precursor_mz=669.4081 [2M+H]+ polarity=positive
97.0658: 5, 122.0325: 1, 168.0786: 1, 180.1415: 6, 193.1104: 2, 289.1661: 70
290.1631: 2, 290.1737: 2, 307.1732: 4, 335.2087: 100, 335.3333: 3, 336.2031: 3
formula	C17H26N4O3
precursor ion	C34H53N8O6+
fragments	335.2087 C17H27N4O3+; 289.1661 C15H21N4O2+; 97.0658 C6H9O+
smiles	CCOC(=O)c1ncn(C2CCN(C(=O)C3CC3CC)CC2)c1N
instrument	Bruker timsTOF Pro 2
collision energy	20/40/60 eV combined
ccs	274.8
